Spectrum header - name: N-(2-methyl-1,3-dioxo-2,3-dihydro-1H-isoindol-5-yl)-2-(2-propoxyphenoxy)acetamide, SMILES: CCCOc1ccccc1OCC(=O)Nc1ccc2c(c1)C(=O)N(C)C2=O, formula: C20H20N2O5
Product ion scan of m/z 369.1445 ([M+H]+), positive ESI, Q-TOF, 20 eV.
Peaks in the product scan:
369.1420 = 0.08 C20H21N2O5+, 327.0975 = 0.79 C17H15N2O5+, 219.0770 = 0.06 C11H11N2O3+, 218.0684 = 0.04 C11H10N2O3+,
189.0660 = 0.12 C10H9N2O2+, 177.0665 = 1.00 C9H9N2O2+, 165.0917 = 0.35 C10H13O2+, 160.0394 = 0.02 C9H6NO2+,
151.0394 = 0.36 C8H7O3+, 135.0806 = 0.05 C9H11O+, 123.0443 = 0.30 C7H7O2+, 107.0489 = 0.02 C7H7O+,
95.0491 = 0.17 C6H7O+
Ion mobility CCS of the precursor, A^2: 193.9
